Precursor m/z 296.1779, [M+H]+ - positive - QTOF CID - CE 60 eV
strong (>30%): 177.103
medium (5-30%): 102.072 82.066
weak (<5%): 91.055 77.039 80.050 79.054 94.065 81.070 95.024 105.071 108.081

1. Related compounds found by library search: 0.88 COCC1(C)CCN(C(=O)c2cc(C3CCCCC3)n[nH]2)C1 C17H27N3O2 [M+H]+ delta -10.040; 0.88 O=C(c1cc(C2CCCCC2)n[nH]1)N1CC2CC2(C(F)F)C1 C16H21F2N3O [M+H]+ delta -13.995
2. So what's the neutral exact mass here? 295.1696
3. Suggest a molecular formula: C15H22FN3O2
4. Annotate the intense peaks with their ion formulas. 102.072 C5H9FN+; 82.066 C5H8N+; 80.050 C5H6N+
5. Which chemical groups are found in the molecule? amide; alcohol; pyrrolidine; pyrazole
6. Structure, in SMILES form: C(=O)(c1cc(C2CCCCC2)n[nH]1)N1CC(F)CC1CO
7. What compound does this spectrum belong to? [(2S,4S)-1-(3-cyclohexyl-1H-pyrazole-5-carbonyl)-4-fluoropyrrolidin-2-yl]methanol
